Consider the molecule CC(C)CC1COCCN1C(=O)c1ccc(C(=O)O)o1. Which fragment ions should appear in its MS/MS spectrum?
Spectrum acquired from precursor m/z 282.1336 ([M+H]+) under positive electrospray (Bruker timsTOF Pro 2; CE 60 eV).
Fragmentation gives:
>30%: 95.0129, 139.0031, 186.0371. 5-30%: 78.0343, 115.0549, 153.0586, 154.0653, 185.0293.
